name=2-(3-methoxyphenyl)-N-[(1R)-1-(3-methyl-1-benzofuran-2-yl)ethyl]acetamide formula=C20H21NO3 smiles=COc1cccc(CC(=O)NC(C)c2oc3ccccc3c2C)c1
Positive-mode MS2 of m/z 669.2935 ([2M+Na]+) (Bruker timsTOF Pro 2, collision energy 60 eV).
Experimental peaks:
Abundant at m/z 346.1395.
Less abundant at m/z 166.0595.
